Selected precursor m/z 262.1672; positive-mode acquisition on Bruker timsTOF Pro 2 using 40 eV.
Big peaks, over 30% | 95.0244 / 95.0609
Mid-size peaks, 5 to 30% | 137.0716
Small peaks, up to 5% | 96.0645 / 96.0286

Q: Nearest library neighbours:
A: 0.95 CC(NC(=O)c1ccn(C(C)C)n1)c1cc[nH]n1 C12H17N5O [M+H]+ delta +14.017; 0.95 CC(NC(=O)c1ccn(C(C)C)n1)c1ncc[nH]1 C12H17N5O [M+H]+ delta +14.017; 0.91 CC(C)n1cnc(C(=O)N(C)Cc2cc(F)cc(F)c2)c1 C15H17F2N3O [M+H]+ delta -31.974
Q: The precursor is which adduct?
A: [M+H]+
Q: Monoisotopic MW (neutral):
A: 261.1590
Q: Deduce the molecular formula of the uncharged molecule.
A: C13H19N5O
Q: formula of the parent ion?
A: C13H20N5O+
Q: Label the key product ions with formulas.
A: 137.0716 C7H9N2O+; 95.0609 C5H7N2+; 95.0244 C4H3N2O+
Q: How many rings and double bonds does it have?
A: 7
Q: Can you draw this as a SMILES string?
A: CC(C)n1cc(C(=O)N(C)Cc2nccn2C)cn1
Q: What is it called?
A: N-methyl-N-[(1-methyl-1H-imidazol-2-yl)methyl]-1-(propan-2-yl)-1H-pyrazole-4-carboxamide
